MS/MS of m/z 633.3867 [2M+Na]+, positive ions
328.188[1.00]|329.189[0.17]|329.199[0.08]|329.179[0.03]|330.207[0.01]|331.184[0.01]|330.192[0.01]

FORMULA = C18H27NO3
PRECURSOR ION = C36H54N2NaO6+
INSTRUMENT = Bruker timsTOF Pro 2
COLLISION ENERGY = 20/40/60 eV combined
CCS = 259.5
